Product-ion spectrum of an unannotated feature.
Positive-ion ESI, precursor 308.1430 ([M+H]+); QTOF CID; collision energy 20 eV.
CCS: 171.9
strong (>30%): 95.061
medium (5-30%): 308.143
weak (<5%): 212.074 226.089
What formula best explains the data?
C15H21N3O2S
Tentative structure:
Cc1ccc(S(=O)(=O)CC(C)NCc2ccnn2C)cc1
